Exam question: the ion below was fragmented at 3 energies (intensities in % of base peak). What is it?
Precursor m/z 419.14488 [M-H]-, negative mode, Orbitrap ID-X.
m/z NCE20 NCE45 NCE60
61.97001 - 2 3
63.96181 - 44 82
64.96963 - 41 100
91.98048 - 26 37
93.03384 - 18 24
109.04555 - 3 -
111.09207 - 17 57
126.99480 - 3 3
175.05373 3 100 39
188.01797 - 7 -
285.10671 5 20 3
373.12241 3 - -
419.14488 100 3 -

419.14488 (C21H24FN2O4S-) is most intense at low collision energy but is overtaken by 64.96963 (HO2S-) at high collision energy.
{"fragments": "91.98048 CH2NO2S-; 64.96963 HO2S-; 63.96181 O2S-", "formula": "C21H25FN2O4S", "smiles": "c1ccc(CS(=O)(=O)NCC2CCN(C(=O)COc3ccccc3)CC2)cc1F"}
